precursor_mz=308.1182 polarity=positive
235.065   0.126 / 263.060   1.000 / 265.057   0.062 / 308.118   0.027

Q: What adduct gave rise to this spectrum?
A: [M+H]+
Q: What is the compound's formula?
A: C13H17N5O2S
Q: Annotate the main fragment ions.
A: 263.060 C11H11N4O2S+; 235.065 C10H11N4OS+
Q: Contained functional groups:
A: amide; methoxy; thioether; pyridine
Q: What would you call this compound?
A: 2-{[4-(6-methoxypyridin-3-yl)-4H-1,2,4-triazol-3-yl]sulfanyl}-N,N-dimethylpropanamide
Q: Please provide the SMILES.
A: COc1ccc(-n2cnnc2SC(C)C(=O)N(C)C)cn1
Q: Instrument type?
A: Bruker timsTOF Pro 2
Q: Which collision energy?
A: 20 eV
Q: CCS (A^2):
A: 170.3
